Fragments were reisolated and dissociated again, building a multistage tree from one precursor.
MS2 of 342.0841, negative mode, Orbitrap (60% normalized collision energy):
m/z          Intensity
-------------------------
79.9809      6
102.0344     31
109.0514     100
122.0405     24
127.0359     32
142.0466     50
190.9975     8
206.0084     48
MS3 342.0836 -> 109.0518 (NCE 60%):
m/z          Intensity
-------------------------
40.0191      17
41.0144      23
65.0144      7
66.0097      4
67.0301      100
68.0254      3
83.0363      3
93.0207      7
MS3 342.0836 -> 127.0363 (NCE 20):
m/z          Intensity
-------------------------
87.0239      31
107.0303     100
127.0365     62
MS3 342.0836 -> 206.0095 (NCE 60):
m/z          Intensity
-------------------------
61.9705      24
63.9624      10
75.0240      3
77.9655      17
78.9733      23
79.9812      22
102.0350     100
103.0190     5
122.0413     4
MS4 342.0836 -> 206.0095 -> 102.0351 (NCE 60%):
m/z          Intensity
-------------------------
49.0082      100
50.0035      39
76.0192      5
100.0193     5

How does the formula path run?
C13H14F2N5O2S- -(C9H9F2NO2S)-> C4H5N4-
C13H14F2N5O2S- -(C6H9N5O2S)-> C7H5F2-
C13H14F2N5O2S- -(C6H8N4)-> C7H6F2NO2S-
1. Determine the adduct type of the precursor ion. [M-H]-
2. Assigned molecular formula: C13H15F2N5O2S
3. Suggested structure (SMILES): O=S(=O)(c1cccc(C(F)F)c1)N1CCN(c2ncn[nH]2)CC1
4. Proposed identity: 1-[3-(difluoromethyl)benzenesulfonyl]-4-(1H-1,2,4-triazol-3-yl)piperazine
